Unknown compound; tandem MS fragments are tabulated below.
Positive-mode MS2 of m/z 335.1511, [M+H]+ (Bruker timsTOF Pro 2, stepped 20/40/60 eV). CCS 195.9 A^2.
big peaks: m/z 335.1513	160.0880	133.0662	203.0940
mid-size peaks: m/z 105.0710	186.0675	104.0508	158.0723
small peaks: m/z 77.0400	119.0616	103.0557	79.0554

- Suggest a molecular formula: C19H18N4O2
- Inferred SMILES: n1c(-c2ccc(C(=O)NC3CCOc4ccccc43)cc2)ncn1C
